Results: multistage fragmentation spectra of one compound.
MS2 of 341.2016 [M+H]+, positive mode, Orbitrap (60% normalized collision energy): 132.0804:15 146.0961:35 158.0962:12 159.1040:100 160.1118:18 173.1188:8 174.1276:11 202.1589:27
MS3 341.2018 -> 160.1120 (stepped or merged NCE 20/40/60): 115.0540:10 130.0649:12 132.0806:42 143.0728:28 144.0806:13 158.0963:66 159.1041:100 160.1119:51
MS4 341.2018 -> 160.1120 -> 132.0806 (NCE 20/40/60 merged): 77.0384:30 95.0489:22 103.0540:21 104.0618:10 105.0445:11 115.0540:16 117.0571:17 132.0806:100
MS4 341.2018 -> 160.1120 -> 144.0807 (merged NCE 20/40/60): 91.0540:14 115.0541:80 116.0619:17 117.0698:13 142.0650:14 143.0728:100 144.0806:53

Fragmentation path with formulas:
C21H26FN2O+ -(C10H12FNO)-> C11H14N+ -(C2H4)-> C9H10N+
C21H26FN2O+ -(C10H12FNO)-> C11H14N+ -(CH4)-> C10H10N+
formula	C21H25FN2O
smiles	CCCN1CCCc2cc(CCNC(=O)c3ccccc3F)ccc21
